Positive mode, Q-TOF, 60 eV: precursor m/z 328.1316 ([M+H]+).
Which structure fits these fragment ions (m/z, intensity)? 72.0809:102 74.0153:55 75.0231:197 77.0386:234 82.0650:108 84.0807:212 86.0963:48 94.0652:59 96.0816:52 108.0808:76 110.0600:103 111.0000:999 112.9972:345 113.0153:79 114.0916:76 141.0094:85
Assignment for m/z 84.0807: C5H10N+. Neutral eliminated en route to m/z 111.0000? C10H19NO4. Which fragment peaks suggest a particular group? 77.0386 = phenyl. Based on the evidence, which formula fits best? C16H22ClNO4. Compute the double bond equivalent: 6. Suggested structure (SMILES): COCC1CN(C(=O)COc2cccc(Cl)c2)CC(C)(C)O1.
